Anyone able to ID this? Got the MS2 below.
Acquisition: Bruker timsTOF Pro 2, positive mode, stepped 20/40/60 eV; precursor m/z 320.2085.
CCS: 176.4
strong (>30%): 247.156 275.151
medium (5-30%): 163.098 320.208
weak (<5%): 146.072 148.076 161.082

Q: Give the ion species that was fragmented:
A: [M+H]+
Q: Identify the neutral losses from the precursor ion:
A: C2H7N (dimethylamine or ethylamine) to 275.151
Q: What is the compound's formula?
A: C16H25N5O2
Q: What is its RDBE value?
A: 7
Q: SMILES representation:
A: C1CCN(c2nccc(NC3CCCOC3)n2)C1C(=O)N(C)C
